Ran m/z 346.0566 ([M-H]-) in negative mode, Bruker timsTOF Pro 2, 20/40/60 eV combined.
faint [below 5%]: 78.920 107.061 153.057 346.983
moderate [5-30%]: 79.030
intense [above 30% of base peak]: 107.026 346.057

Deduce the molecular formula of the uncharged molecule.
C16H18BrN3O
MS2 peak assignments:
107.026 C5H3N2O-, 79.030 C4H3N2-, 78.920 Br-
Substructure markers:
78.920 = bromide
What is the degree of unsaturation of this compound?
9
Top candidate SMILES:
Cc1cc(C2CCCN2C(=O)Cc2ccn[nH]2)ccc1Br
